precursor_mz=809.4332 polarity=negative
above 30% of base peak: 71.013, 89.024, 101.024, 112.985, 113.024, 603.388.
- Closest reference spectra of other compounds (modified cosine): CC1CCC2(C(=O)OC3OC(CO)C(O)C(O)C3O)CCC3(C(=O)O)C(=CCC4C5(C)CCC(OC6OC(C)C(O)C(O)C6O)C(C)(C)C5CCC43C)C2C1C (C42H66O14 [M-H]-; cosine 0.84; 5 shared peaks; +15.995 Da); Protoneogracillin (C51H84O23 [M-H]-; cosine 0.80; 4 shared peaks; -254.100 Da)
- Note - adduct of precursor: [M-H]-
- State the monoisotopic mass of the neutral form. 810.4402
- Give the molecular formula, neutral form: C42H66O15
- What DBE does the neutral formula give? 10
- What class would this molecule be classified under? Prenol lipids / Terpene glycosides
- Biosynthetic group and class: Terpenoids; Triterpenoids; Ursane and Taraxastane triterpenoids
- Molecular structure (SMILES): C1(O)C(O)C(CO)OC(OC(=O)C23CCC(C)C(C)C2C2=CCC4C5(C)CCC(OC6OC(CO)C(O)C(O)C6O)C(C)(C)C5CCC4(C)C2(C(=O)O)CC3)C1O
- Family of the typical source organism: Rubiaceae
- Which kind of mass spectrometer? Orbitrap ID-X
- Collision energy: NCE 30%
